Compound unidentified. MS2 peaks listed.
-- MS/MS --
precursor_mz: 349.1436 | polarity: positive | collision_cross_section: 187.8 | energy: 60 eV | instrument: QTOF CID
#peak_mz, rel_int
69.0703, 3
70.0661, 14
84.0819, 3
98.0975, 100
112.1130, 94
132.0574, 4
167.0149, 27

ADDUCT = [M+H]+
FORMULA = C17H21ClN4O2
SMILES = COc1ccc(-c2cn(CC(=O)N3CCC(C)CC3)nn2)c(Cl)c1
NAME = 2-[4-(2-chloro-4-methoxyphenyl)-1H-1,2,3-triazol-1-yl]-1-(4-methylpiperidin-1-yl)ethan-1-one
